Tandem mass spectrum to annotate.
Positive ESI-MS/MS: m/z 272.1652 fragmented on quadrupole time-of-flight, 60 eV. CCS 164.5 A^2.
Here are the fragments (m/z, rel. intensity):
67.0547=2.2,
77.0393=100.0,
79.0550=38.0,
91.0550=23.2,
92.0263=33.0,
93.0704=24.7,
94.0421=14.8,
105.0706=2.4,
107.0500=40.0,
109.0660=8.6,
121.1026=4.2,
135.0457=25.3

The [M+H-H2O]+ assignment implies a neutral mass of 272.1652 + 17.0033 = 289.1685 Da.
Accurate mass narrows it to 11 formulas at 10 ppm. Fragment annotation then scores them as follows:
C14H24FNO4 -1.6 ppm, 92%
C17H23NO3 +2.4 ppm, 100%
C11H24N5O2P +6.0 ppm, 92%
C10H20FN7O2 +7.7 ppm, 92%
C14H27NO3S -9.3 ppm, 92%
Most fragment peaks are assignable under C17H23NO3, so it is kept (+2.4 ppm, RDBE 7).
Major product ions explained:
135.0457 C8H7O2+, loss of C9H15N; methylenedioxybenzyl or methoxybenzoyl
107.0500 C7H7O+, loss of C10H15NO
93.0704 C7H9+, loss of C10H13NO2
92.0263 C6H4O+, loss of C11H18NO
91.0550 C7H7+, loss of C10H15NO2
79.0550 C6H7+, loss of C11H15NO2
77.0393 C6H5+, loss of C11H17NO2; phenyl
Fragment-to-structure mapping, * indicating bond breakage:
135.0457 *C(=O)c1cccc(OC)c1
107.0500 *c1cccc(OC)c1
93.0704 *C1(*)CC2CCC1C2
92.0263 *Oc1cccc(*)c1
Compound: COc1cccc(C(=O)NCCC2(O)CC3CCC2C3)c1; Formula: C17H23NO3
